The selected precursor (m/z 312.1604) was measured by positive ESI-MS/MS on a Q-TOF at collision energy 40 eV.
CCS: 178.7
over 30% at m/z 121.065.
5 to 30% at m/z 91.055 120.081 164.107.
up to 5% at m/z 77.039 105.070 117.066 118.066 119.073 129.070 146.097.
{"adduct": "[M+H]+", "formula": "C19H21NO3", "groups": "amide; methoxy; benzene ring; morpholine", "smiles": "COc1ccc(CC(=O)N2CCOC(c3ccccc3)C2)cc1"}
